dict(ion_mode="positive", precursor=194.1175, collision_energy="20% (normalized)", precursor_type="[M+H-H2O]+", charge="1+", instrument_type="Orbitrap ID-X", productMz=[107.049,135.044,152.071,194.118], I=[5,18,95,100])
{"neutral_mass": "211.1208", "formula": "C11H17NO3", "precursor_ion": "C11H16NO2+", "class": "Benzenoids > Phenols > Benzenediols", "groups": "phenol, alcohol, secondary amine, benzene ring", "name": "Isoproterenol", "smiles": "CC(C)NCC(O)c1ccc(O)c(O)c1"}
